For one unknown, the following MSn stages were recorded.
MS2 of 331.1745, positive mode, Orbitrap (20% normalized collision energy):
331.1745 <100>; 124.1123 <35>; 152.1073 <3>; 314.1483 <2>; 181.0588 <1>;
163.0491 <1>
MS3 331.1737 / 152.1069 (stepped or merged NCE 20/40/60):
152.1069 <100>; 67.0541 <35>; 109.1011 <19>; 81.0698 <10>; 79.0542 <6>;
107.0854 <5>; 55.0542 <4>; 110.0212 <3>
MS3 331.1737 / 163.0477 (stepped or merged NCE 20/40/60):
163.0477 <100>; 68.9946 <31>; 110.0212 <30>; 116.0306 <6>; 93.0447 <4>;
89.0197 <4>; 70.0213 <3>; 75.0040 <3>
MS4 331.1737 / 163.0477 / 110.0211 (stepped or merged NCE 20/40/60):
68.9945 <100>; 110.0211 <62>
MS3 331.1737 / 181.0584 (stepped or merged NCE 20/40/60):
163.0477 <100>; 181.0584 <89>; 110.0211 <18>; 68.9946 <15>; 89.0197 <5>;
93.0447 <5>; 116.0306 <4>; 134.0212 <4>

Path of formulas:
C15H22F3N4O+, minus C6H8F3N3 gives C9H14NO+
C15H22F3N4O+, minus C9H16N2O gives C6H6F3N2+, minus C3H3N gives C3H3F3N+
{"adduct": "[M+H]+", "formula": "C15H21F3N4O", "smiles": "Cn1nc(CNC(=O)C23CCCCC2NCC3)cc1C(F)(F)F"}
